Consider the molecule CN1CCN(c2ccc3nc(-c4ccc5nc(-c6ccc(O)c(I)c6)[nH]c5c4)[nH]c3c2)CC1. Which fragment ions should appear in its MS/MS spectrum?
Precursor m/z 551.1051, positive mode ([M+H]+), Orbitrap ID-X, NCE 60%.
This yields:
396.207 <100%> C24H24N6+; 339.149 <96%>; 98.096 <81%>; 70.065 <66%> C4H8N+; 58.065 <60%> C3H8N+; 337.133 <49%>; 72.081 <42%> C4H10N+; 133.076 <41%>
